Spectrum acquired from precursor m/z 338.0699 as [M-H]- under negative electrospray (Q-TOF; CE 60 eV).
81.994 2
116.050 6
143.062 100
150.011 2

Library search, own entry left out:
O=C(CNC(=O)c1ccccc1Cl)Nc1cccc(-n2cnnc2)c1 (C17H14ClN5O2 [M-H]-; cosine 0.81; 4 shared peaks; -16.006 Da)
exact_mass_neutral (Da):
339.0775
Q: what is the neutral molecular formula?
C18H14ClN3O2
Major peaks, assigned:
143.062 C9H7N2-, 116.050 C8H6N-
Library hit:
2-[(2-chlorophenyl)formamido]-N-(quinolin-6-yl)acetamide
Structure, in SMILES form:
O=C(CNC(=O)c1ccccc1Cl)Nc1ccc2ncccc2c1
